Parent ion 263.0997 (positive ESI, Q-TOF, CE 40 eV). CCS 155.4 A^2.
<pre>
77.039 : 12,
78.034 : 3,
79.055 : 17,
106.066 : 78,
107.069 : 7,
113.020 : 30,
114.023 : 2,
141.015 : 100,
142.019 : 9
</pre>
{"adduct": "[M+H]+", "formula": "C14H12F2N2O", "fragments": "141.015 C7H3F2O+; 113.020 C6H3F2+; 106.066 C7H8N+; 77.039 C6H5+", "diagnostic_ions": "77.039 = phenyl", "name": "2,3-difluoro-N-[(3-methylpyridin-2-yl)methyl]benzamide", "smiles": "Cc1cccnc1CNC(=O)c1cccc(F)c1F"}
